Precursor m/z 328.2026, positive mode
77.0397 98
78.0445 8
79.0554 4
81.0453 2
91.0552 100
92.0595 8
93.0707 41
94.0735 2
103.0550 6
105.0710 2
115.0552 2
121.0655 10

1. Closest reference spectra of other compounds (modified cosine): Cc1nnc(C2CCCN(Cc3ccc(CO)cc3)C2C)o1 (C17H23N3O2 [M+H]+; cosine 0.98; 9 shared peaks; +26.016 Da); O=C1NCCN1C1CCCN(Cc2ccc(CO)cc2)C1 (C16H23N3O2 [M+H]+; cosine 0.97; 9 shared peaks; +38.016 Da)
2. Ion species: [M+H]+
3. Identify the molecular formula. C19H25N3O2
4. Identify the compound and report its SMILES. C(NC1CCOC1c1cnn(CC2CC2)c1)c1ccc(CO)cc1
5. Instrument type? Bruker timsTOF Pro 2
6. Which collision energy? 60 eV
7. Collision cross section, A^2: 190.8
